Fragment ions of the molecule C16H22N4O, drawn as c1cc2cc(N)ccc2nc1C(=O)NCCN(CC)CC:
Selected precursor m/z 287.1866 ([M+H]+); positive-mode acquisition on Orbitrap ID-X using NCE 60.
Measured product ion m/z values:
[100.1118 | 78; 143.0602 | 273; 161.0708 | 999; 170.0712 | 585; 214.0977 | 277]
